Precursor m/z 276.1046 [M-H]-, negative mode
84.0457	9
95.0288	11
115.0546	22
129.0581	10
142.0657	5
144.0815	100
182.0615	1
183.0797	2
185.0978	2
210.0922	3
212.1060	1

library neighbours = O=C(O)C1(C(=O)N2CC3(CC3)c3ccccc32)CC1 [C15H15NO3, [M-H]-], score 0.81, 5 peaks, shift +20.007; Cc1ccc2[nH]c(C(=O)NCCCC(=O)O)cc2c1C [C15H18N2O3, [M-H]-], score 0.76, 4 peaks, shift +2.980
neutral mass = 277.1114
candidate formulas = C8H16FN7OS (-0.8 ppm), C15H16FNO3 (+1.6 ppm), C10H16F5NO2 (+6.3 ppm); 21 CHNOPSFCl formulas within 10 ppm
formula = C15H16FNO3
fragments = 144.0815 C10H10N-, 129.0581 C9H7N-, 115.0546 C9H7-, 95.0288 C6H4F-, 84.0457 C4H6NO-
name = 1-({[1-(2-fluorophenyl)cyclopropyl]methyl}carbamoyl)cyclopropane-1-carboxylic acid
smiles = O=C(O)C1(C(=O)NCC2(c3ccccc3F)CC2)CC1
instrument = Bruker timsTOF Pro 2
collision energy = 40 eV
ccs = 234.2
